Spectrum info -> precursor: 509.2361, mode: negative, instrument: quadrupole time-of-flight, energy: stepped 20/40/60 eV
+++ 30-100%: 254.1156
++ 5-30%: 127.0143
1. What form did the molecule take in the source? [2M-H]-
2. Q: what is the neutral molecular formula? C11H17N3O4
3. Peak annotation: 254.1156 C11H16N3O4-
4. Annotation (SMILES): CC1(C)CN(C(=O)c2cc(=O)[nH][nH]2)CC(CO)O1
